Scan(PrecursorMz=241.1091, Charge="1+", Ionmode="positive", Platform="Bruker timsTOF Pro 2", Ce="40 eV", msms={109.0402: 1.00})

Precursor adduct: [M+H]+. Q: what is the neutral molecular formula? C13H12N4O. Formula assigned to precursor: C13H13N4O+. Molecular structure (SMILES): c1(C)cccc(-c2noc(-c3cc(C)n[nH]3)n2)c1.
